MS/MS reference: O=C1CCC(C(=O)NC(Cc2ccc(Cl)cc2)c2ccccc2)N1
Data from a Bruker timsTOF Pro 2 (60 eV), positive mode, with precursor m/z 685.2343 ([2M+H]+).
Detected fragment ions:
++ (5 to 30%): m/z 84.045 [C4H6NO+],129.067 [C5H9N2O2+],179.088,180.093 [C14H12+],264.140 [C18H18NO+]
+++ (over 30%): m/z 215.063 [C14H12Cl+]
